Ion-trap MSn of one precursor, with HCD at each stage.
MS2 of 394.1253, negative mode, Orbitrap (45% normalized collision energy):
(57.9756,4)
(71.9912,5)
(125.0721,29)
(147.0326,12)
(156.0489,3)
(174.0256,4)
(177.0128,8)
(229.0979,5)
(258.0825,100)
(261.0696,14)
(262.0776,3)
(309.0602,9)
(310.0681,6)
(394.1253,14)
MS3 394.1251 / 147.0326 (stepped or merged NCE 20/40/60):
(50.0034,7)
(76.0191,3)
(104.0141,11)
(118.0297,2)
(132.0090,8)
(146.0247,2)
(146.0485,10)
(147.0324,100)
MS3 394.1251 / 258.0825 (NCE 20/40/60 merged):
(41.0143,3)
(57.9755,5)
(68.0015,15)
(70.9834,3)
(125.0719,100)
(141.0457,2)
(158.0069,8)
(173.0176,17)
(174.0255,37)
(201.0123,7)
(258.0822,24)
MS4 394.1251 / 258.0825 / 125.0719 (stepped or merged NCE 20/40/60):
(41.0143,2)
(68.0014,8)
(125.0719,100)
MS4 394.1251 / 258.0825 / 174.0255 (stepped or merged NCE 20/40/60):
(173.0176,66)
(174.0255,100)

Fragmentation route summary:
C18H24N3O3S2-, minus C4H10NO2S gives C14H14N2OS-, minus C5H8O gives C9H6N2S-
Adduct	[M-H]-
Formula	C18H25N3O3S2
Smiles	c1cc(-c2csc(NC(=O)C(C)CC)n2)ccc1S(=O)(=O)N(CC)CC
Name	FASN-IN-1
